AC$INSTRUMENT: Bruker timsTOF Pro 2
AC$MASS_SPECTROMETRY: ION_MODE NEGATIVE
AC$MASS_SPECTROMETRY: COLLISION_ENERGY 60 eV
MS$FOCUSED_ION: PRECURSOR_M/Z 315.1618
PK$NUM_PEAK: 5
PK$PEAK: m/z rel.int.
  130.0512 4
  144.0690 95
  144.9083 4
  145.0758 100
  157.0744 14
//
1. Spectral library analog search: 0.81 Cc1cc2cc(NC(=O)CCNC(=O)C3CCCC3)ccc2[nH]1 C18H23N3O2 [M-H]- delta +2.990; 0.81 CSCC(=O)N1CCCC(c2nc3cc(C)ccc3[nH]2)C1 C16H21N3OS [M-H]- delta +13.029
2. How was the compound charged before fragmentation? [M-H]-
3. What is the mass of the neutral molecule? 316.1688
4. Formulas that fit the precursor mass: C20H20N4 (+0.9 ppm), C17H29FS2 (-1.2 ppm), C14H22F2N4O2 (-6.3 ppm); 28 CHNOPSFCl formulas within 10 ppm
5. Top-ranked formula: C20H20N4
6. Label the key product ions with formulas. 157.0744 C10H9N2-; 145.0758 C9H9N2-; 144.0690 C9H8N2-; 130.0512 C8H6N2-
7. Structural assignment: Cc1ccc2[nH]c(C3CCCN3Cc3ccc(C#N)cc3)nc2c1
8. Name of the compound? 4-{[2-(5-methyl-1H-1,3-benzodiazol-2-yl)pyrrolidin-1-yl]methyl}benzonitrile
